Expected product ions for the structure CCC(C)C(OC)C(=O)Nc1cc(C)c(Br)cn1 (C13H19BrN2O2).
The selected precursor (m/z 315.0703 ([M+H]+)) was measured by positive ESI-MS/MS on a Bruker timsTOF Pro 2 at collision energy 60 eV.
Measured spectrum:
peak_mz = [169.960, 91.042, 142.950, 90.035, 186.987, 212.967, 108.069, 198.988, 187.971, 116.934, 80.050]
h = [999, 411, 407, 360, 195, 181, 154, 57, 49, 49, 35]
CCS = 167.3
